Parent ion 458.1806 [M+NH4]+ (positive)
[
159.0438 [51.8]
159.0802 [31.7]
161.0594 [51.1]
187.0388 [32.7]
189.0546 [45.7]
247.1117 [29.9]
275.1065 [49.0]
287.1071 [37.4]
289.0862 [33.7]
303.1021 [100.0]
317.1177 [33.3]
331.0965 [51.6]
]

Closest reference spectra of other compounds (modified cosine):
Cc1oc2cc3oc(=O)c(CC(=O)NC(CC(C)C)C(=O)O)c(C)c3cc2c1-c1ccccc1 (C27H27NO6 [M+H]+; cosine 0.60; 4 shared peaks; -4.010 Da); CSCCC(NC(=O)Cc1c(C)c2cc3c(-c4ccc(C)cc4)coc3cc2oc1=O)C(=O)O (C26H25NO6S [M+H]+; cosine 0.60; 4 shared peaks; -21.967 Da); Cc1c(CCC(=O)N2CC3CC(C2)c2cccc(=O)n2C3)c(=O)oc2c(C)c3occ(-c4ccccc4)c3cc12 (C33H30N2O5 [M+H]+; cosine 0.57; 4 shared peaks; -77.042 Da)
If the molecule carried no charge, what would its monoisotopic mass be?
440.1471
Proposed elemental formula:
C24H24O8
Interpreted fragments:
331.0965 C21H15O4+; 303.1021 C20H15O3+; 159.0438 C10H7O2+
Which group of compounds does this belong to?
Depsides and depsidones
Anyone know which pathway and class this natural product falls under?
Polyketides > Aromatic polyketides > Depsidones
Structure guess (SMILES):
CC=C(C)c1cc(OC)c(C)c2c1Oc1c(CO)c(O)cc(C(C)=CC(=O)O)c1C(=O)O2
Chemical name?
Auranticin A
MS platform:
Orbitrap ID-X
Collision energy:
NCE 60%
